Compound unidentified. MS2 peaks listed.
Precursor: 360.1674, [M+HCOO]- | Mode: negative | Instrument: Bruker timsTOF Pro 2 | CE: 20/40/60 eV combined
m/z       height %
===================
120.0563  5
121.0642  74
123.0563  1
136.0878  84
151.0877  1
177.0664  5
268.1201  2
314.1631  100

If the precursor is [M+HCOO]-, then M = 360.1674 - 44.9982 = 315.1692 Da.
Of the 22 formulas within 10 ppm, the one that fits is C16H21N5O2 (-1.0 ppm, RDBE 9).
Working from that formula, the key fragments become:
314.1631 C16H20N5O2-, loss of formic acid from the adduct (CH2O2)
177.0664 C9H9N2O2-, loss of C8H13N3O2
136.0878 C7H10N3-, loss of C10H12N2O4
121.0642 C8H9O-, loss of C9H13N5O3
120.0563 C6H6N3-, loss of C11H16N2O4
Fragment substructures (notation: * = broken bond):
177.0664 *C(=O)NCc1cccnc1OCC
136.0878 *Nc1ccc(N(C)C)nc1
Spectrum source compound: CCOc1ncccc1CNC(=O)Nc1ccc(N(C)C)nc1, C16H21N5O2.
